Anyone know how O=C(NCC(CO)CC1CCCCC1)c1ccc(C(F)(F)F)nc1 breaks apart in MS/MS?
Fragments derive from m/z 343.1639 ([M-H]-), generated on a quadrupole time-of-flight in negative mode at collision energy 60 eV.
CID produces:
146.0224 1.000 (C6H3F3N-)
139.1135 0.335 (C9H15O-)
68.9962 0.288 (CF3-)
76.0192 0.130 (C5H2N-)
137.0970 0.053 (C9H13O-)
CCS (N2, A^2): 185.5
